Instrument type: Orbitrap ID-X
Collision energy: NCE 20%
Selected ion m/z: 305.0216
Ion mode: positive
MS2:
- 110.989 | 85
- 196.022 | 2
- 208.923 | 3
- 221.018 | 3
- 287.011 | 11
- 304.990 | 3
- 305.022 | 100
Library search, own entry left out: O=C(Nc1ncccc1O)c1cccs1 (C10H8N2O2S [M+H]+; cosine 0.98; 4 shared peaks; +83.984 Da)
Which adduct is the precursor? [M+H]+
Formulas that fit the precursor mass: C8H9ClN6O3S (-0.7 ppm), C8H8F4N2O4S (+0.8 ppm), C14H9FN2OS2 (+1.0 ppm), C11H10FO7P (-1.6 ppm), C9H4F4N6S (-3.6 ppm); 39 CHNOPSFCl formulas within 5 ppm
Which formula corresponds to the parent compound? C14H9FN2OS2
What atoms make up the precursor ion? C14H10FN2OS2+
Peak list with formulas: 287.011 C14H8FN2S2+; 110.989 C5H3OS+
What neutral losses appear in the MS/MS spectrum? H2O (water) to 287.011
Key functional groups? amide, benzene ring, thiophene, thiazole, aryl fluoride
What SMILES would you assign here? n1c(-c2ccc(F)cc2)csc1NC(=O)c1cccs1
